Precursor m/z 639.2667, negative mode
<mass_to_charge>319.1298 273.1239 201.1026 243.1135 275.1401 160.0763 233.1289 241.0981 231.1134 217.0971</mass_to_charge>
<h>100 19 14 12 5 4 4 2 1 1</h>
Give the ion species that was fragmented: [2M-H]-. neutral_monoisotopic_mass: 320.1372. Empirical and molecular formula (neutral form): C16H20N2O5. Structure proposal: COCCN(CC(=O)O)C(=O)c1ccc2c(c1)CCN2C(C)=O. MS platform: Bruker timsTOF Pro 2. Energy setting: stepped 20/40/60 eV. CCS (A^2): 242.3.
